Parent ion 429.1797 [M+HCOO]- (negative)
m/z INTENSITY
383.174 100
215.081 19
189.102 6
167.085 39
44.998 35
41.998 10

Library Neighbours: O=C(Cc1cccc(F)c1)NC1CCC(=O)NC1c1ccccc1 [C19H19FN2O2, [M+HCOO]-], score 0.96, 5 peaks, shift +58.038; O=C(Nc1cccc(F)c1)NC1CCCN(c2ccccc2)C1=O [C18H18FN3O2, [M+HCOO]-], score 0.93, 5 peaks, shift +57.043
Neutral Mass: 384.1838
Formula: C25H24N2O2
Neutral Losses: CH2O2 (formic acid from the adduct) to 383.174
Diagnostic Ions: 41.998 = cyanate
Smiles: COc1ccc2[nH]cc(CCNC(=O)C(c3ccccc3)c3ccccc3)c2c1
Instrument: Orbitrap ID-X
Collision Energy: NCE 20%
